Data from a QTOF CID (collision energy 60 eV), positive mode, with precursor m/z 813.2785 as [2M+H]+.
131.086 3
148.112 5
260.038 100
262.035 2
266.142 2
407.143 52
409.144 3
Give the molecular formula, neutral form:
C23H22N2O3S
Structure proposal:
c1cccc(C2CCCN2C(=O)c2ccc(NS(=O)(=O)c3ccccc3)cc2)c1
Name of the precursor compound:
N-[4-(2-phenylpyrrolidine-1-carbonyl)phenyl]benzenesulfonamide
